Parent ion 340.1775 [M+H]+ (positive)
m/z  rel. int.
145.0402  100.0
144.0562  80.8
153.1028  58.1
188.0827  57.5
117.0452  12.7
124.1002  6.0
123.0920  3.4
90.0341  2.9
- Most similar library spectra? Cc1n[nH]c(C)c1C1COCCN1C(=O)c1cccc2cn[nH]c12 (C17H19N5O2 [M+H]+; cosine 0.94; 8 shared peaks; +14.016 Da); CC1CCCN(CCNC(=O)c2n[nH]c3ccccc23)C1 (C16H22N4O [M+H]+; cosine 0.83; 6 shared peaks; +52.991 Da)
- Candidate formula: C18H21N5O2
- Peak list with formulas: 153.1028 C8H13N2O+, 145.0402 C8H5N2O+, 144.0562 C8H6N3+
- Which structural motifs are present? amide, benzene ring, morpholine, pyrazole
- Identify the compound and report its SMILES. Cc1nn(C)c(C)c1C1COCCN1C(=O)c1cccc2cn[nH]c12
- Instrument: Bruker timsTOF Pro 2
- Energy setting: 40 eV
- CCS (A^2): 168.8
